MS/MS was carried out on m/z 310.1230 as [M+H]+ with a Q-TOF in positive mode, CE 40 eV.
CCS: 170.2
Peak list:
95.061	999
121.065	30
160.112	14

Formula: C14H19N3O3S
Smiles: COc1ccc(S(=O)(=O)N(C)Cc2nccn2C)c(C)c1
Name: 4-methoxy-N,2-dimethyl-N-[(1-methyl-1H-imidazol-2-yl)methyl]benzene-1-sulfonamide
